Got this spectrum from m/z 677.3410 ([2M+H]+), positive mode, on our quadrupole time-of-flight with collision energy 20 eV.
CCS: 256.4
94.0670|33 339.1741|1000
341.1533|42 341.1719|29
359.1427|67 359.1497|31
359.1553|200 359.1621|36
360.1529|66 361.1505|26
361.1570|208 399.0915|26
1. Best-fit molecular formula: C17H26N2O3S
2. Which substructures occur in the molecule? amide, sulfonamide, benzene ring, piperidine
3. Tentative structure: CNS(=O)(=O)C1CCCN(C(=O)CCc2ccc(C)cc2C)C1
